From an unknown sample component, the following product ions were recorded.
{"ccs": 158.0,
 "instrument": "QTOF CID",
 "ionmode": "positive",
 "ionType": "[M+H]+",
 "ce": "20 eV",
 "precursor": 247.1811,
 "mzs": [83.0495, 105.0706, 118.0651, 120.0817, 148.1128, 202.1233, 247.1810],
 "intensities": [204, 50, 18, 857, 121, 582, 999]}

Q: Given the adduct [M+H]+, what is the neutral mass? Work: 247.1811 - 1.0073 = 246.1738 Da.
How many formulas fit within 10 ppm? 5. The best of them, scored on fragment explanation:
C12H23FN2O2 -2.2 ppm, 43%
C15H22N2O +2.5 ppm, 100%
C8H19FN8 +8.7 ppm, 38%
With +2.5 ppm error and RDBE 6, C15H22N2O fits the fragments better than the alternatives.
Breaking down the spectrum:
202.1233 C13H16NO+, loss of dimethylamine or ethylamine (C2H7N)
148.1128 C10H14N+, loss of C5H9NO
120.0817 C8H10N+, loss of C7H13NO
105.0706 C8H9+, loss of C7H14N2O
83.0495 C5H7O+, loss of C10H16N2
Solution: N-({2-[(dimethylamino)methyl]phenyl}methyl)-2-methylcyclopropane-1-carboxamide (C15H22N2O), SMILES C(NC(=O)C1CC1C)c1ccccc1CN(C)C.
